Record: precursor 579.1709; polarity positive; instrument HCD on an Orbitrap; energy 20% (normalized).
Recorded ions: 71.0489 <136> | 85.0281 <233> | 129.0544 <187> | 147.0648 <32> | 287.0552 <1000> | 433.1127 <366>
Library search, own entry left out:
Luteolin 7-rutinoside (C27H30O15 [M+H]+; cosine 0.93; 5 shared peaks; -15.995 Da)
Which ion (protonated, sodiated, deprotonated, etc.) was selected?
[M+H]+
Empirical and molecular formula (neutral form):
C27H30O14
Neutral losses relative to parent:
C6H10O4 (an anhydro-deoxyhexose) to 433.1127
Give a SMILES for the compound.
O1C(C)C(O)C(O)C(O)C1Oc1cc(O)c2c(=O)c(OC3OC(C)C(O)C(O)C3O)c(-c3ccc(O)cc3)oc2c1
Structure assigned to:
Kaempferitrin
Organisms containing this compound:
Arabidopsis thaliana, Chenopodiastrum murale, among others
